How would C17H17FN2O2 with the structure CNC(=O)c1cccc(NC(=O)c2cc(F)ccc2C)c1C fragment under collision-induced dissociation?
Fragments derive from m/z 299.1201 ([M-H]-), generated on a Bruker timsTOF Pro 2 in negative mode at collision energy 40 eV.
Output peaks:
109.0462 687
132.0450 999
189.0709 120
195.1313 24
196.0675 24
Ion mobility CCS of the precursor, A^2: 192.8
